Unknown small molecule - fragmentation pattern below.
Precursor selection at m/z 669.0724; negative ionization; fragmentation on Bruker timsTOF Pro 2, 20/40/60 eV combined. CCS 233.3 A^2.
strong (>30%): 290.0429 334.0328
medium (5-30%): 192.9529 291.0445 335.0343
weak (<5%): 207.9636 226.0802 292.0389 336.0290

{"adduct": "[2M-H]-", "fragments": "290.0429 C12H14ClFNO2S-, 207.9636 C6H4ClFNO2S-, 192.9529 C6H3ClFO2S-", "formula": "C13H15ClFNO4S", "rdbe": "6", "smiles": "CCC1C(C(=O)O)CCN1S(=O)(=O)c1cc(F)cc(Cl)c1"}
